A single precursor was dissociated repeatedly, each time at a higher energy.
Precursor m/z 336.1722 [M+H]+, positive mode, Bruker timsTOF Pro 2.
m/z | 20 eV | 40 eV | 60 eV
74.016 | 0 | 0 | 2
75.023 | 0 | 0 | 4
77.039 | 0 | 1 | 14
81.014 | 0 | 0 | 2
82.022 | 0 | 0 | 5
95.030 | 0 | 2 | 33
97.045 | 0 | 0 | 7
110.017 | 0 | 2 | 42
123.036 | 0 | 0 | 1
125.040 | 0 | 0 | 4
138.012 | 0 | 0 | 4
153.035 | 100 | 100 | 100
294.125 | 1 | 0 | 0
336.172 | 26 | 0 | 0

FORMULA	C17H22FN3O3
SMILES	COc1ccc(C(=O)N2CCC3C(C2)NC(=O)N3C(C)C)c(F)c1
NAME	(3aR,7aS)-5-(2-fluoro-4-methoxybenzoyl)-1-(propan-2-yl)-octahydro-1H-imidazo[4,5-c]pyridin-2-one
